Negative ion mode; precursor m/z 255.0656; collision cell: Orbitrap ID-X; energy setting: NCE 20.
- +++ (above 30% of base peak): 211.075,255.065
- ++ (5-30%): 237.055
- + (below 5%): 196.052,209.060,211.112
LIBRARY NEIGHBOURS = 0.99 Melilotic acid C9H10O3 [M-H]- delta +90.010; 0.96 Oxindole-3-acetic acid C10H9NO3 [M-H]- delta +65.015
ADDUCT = [M-H]-
FORMULA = C15H12O4
FRAGMENTS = 237.055 C15H9O3-; 211.075 C14H11O2-
RDBE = 10
CLASS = Organoheterocyclic compounds > Benzopyrans > 2-benzopyrans
NP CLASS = Shikimates and Phenylpropanoids; Coumarins; Isocoumarins
NAME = Hydrangenol
SMILES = O=C1OC(c2ccc(O)cc2)Cc2cccc(O)c21
MAIN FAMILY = Hydrangeaceae
